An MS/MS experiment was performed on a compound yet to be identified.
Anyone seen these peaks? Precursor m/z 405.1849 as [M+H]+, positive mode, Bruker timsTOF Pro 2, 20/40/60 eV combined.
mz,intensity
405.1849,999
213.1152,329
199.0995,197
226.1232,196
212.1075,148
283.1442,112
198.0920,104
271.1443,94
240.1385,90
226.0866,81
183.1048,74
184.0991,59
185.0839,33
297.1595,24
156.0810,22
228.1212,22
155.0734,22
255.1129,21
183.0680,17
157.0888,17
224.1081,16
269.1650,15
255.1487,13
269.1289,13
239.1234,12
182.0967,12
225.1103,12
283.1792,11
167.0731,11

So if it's [M+H]+, the molecule itself is 405.1849 - 1.0073 = 404.1776 Da.
Of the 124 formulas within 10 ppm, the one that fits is C21H28N2O4S (+1.6 ppm, RDBE 9).
Main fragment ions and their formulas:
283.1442 C17H19N2O2+, loss of C4H10O2S
271.1443 C16H19N2O2+, loss of C5H10O2S
226.0866 C14H12NO2+, loss of C7H17NO2S
198.0920 C13H12NO+, loss of C8H17NO3S
These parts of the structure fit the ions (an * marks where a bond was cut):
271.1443 *N(CC)C(=O)c1cc(C2CC2)nc2ccc(OC)cc12
226.0866 *C(=O)c1cc(C2CC2)nc2ccc(OC)cc12
198.0920 *c1cc(C2CC2)nc2ccc(OC)cc12
The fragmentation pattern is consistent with CCN(C(=O)c1cc(C2CC2)nc2ccc(OC)cc12)C(C)CS(=O)(=O)CC, formula C21H28N2O4S.
